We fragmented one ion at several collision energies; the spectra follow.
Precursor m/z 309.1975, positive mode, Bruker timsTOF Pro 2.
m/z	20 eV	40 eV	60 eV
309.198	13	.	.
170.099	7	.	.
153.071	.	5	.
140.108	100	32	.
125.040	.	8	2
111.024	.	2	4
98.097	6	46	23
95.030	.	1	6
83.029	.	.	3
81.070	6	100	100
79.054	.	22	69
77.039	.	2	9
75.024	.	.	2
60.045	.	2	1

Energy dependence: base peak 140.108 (C8H14NO+) at low CE -> 81.070 (C6H9+) at high CE.
Adduct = [M+H]+
Fragments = 140.108 C8H14NO+, 98.097 C6H12N+, 81.070 C6H9+, 79.054 C6H7+
Formula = C17H25FN2O2
Smiles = CC(=O)NC1CCC(NC(C)COc2ccc(F)cc2)CC1
